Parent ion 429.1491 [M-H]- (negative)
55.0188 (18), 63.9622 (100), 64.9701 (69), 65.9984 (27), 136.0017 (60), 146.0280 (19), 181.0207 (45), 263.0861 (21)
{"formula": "C22H26N2O5S", "fragments": "263.0861 C13H15N2O2S-; 181.0207 C8H7NO2S-; 146.0280 C5H8NO2S-; 64.9701 HO2S-; 63.9622 O2S-; 55.0188 C3H3O-", "smiles": "COc1ccc(C(=O)N2CCc3cc(S(=O)(=O)NC4CCCC4)ccc32)c(OC)c1", "instrument": "Orbitrap ID-X", "collision_energy": "60% (normalized)"}
